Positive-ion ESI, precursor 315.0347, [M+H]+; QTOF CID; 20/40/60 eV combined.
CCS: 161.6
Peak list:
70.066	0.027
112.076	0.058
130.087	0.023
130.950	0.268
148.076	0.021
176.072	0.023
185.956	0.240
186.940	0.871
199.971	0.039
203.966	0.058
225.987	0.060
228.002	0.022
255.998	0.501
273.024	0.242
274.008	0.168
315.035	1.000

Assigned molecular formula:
C12H15BrN2O3
Elucidated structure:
CC(=O)N1CC(C)(NC(=O)c2cc(C)c(Br)o2)C1
